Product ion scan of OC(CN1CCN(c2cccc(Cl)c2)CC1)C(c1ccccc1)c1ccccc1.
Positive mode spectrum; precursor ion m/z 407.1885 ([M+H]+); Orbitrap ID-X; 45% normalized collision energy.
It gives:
strong (>30%): 70.0650 [C4H8N+] 166.0418 [C9H9ClN+] 167.0856 [C13H11+] 209.0842 [C11H14ClN2+]
medium (5-30%): 194.0606
weak (<5%): 91.0541 [C7H7+] 105.0698 [C8H9+] 138.0106 [C7H5ClN+] 152.0620 154.0417 [C8H9ClN+] 165.0699 [C13H9+] 197.0842 [C10H14ClN2+]
